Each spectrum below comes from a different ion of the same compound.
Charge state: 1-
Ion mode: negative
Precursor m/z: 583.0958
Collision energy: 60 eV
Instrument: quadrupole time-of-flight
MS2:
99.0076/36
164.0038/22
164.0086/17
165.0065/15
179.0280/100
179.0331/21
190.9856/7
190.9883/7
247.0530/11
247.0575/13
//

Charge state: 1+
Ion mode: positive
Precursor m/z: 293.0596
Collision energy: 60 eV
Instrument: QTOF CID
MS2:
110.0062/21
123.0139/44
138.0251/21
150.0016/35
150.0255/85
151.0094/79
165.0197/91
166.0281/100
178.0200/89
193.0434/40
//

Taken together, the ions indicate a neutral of 292.0515 from 583.0958 as [2M-H]-, 292.0523 from 293.0596 as [M+H]+.
1. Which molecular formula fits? C13H12N2O4S
2. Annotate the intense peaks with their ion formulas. from the [M+H]+ precursor, 193.0434 C9H9N2OS+; 178.0200 C8H6N2OS+; 151.0094 C7H5NOS+; 150.0255 C7H6N2S+; 123.0139 C6H5NS+
3. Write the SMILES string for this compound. COc1ccc2nc(N3CC(C(=O)O)CC3=O)sc2c1
